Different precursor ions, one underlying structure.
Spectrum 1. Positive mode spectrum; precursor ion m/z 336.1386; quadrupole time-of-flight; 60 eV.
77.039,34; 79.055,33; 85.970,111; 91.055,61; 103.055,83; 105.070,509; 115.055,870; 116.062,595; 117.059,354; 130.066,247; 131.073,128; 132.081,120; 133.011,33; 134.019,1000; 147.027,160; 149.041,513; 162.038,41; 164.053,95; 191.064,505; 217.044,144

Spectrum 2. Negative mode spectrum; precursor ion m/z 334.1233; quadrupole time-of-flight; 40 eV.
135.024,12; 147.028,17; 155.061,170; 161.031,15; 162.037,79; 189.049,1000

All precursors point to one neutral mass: 335.1313 from 336.1386 as [M+H]+, 335.1306 from 334.1233 as [M-H]-.
- What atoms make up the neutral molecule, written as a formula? C16H21N3O3S
- Identify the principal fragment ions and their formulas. from the [M-H]- precursor, 189.049 C10H9N2S-, 162.037 C9H8NS-
- Output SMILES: COCCC(CO)NC(=O)Nc1ncc(-c2ccccc2C)s1
- Which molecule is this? 3-(1-hydroxy-4-methoxybutan-2-yl)-1-[5-(2-methylphenyl)-1,3-thiazol-2-yl]urea
